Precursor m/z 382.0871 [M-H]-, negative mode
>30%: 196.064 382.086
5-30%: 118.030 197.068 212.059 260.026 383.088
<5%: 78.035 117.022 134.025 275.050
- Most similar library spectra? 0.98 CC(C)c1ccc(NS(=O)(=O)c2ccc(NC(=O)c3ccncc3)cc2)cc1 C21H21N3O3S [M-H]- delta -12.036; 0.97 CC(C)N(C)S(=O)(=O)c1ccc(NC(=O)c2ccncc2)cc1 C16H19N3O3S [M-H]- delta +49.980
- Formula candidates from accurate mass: C19H17N3O4S (+1.0 ppm), C12H11F6N7O (+3.8 ppm), C11H21F4N3O3S2 (-4.4 ppm); 146 CHNOPSFCl formulas within 10 ppm
- Write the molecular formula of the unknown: C19H17N3O4S
- Index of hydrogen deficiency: 13
- 2D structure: COc1ccccc1NS(=O)(=O)c1ccc(NC(=O)c2ccncc2)cc1
- Which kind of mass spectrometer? Bruker timsTOF Pro 2
- Collision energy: stepped 20/40/60 eV
- CCS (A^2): 186.6
